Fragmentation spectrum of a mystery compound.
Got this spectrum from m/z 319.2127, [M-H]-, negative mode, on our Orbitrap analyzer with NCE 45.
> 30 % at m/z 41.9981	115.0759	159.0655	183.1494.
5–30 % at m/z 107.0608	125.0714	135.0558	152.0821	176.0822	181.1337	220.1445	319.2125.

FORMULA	C17H28N4O2
SMILES	C(NC(=O)C1CCN(C(=O)Cc2c(C)n[nH]c2C)CC1)C(C)C
